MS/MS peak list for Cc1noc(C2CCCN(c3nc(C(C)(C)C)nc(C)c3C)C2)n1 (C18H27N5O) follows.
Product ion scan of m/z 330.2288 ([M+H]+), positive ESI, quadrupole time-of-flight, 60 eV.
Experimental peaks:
192.150:100[C11H18N3+] 204.150:66[C12H18N3+] 176.119:62[C10H14N3+] 149.108:61[C9H13N2+] 232.181:52[C14H22N3+] 273.171:49[C15H21N4O+] 177.125:48 190.134:45[C11H16N3+] 230.165:44[C14H20N3+] 202.134:43[C12H16N3+] 95.060:40[C5H7N2+] 206.165:39[C12H20N3+] 188.118:38[C11H14N3+] 147.092:38[C9H11N2+] 123.093:37[C7H11N2+] 258.160:35 314.197:34[C17H24N5O+]
Ion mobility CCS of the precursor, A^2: 177.0
